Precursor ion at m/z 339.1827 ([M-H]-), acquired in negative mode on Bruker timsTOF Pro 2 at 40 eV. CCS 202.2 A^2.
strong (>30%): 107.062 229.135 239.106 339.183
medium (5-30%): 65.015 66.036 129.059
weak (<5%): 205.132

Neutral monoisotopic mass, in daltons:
340.1899
Formula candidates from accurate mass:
C19H24N4O2 (+0.1 ppm), C19H32OS2 (+1.5 ppm), C14H25ClN8 (+2.7 ppm), C11H29ClN8S (-7.2 ppm); 35 CHNOPSFCl formulas within 10 ppm
Write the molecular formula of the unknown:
C19H24N4O2
Determine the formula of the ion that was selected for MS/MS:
C19H23N4O2-
Proposed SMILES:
O=C(Nc1ccc(CCN2CCOCC2)cc1)c1cc(C2CC2)[nH]n1
